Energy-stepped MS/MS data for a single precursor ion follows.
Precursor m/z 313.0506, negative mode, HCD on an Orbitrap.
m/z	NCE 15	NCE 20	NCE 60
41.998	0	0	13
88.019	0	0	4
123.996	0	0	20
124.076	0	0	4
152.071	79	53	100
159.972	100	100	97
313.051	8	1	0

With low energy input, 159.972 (C6H4Cl2N-) is the prominent product ion; with high energy input, 152.071 (C8H10NO2-) is.
- PRECURSOR_TYPE: [M-H]-
- Label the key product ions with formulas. 159.972 C6H4Cl2N-; 152.071 C8H10NO2-; 123.996 C6H3ClN-; 41.998 CNO-
- Candidate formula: C14H16Cl2N2O2
- 2D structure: NC(=O)C1CCCCC1C(=O)Nc1ccc(Cl)c(Cl)c1
- Name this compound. Lu AF21934
